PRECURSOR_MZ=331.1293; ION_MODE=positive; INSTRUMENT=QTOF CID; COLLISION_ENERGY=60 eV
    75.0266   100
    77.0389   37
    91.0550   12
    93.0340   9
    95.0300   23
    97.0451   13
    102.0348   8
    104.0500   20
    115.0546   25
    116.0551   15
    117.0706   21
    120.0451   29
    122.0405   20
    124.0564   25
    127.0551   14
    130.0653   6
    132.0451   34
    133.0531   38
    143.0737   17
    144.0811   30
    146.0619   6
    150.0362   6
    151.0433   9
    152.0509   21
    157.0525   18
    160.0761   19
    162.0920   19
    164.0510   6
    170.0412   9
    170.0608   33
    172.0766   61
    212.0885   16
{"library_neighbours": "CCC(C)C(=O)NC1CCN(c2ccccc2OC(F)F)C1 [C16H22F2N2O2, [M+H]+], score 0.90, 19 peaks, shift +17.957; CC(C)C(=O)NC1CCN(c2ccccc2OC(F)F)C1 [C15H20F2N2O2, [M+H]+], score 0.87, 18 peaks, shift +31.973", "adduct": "[M+H]+", "candidate_formulas": "C15H20F2N2O2S (+2.0 ppm), C13H25F2O3PS (-3.0 ppm), C21H18N2S (+8.9 ppm); 62 CHNOPSFCl formulas within 10 ppm", "formula": "C15H20F2N2O2S", "precursor_ion": "C15H21F2N2O2S+", "fragments": "152.0509 C8H7FNO+; 144.0811 C10H10N+; 115.0546 C9H7+; 77.0389 C6H5+; 75.0266 C3H7S+", "smiles": "CSC(C)C(=O)NC1CCN(c2ccccc2OC(F)F)C1", "name": "N-{1-[2-(difluoromethoxy)phenyl]pyrrolidin-3-yl}-2-(methylsulfanyl)propanamide"}
